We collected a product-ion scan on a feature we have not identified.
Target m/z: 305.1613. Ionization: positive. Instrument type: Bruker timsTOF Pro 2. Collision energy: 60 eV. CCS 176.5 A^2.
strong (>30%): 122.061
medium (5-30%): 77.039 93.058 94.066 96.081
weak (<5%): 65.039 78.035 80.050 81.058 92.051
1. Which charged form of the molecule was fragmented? [M+H]+
2. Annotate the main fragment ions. 122.061 C7H8NO+, 94.066 C6H8N+, 77.039 C6H5+
3. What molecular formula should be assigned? C15H20N4O3
4. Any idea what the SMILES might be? Cc1ccn(C)c1C(=O)NCc1nnc(C2CCCOC2)o1
